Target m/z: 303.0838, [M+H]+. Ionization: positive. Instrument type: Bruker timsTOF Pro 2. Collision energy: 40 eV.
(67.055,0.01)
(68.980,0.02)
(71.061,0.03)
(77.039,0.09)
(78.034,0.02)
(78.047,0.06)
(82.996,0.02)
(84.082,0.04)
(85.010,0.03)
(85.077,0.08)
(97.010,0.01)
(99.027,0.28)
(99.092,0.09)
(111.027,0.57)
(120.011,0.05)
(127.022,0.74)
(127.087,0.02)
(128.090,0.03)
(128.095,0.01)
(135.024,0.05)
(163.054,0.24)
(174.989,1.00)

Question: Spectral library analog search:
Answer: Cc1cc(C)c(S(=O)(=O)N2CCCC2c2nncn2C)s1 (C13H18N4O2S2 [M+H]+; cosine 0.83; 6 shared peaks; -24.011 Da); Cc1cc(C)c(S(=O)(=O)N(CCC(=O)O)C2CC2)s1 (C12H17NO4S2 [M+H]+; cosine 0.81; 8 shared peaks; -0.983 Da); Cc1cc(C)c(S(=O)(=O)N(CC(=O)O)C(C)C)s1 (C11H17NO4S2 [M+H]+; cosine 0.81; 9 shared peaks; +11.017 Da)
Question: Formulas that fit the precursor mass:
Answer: C12H18N2O3S2 (+2.1 ppm), C10H20FO5PS (+4.0 ppm), C12H21ClF2S2 (+7.9 ppm); 57 CHNOPSFCl formulas within 10 ppm
Question: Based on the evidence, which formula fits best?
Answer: C12H18N2O3S2
Question: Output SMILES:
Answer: Cc1cc(C)c(S(=O)(=O)N2CCCNC(=O)C2C)s1
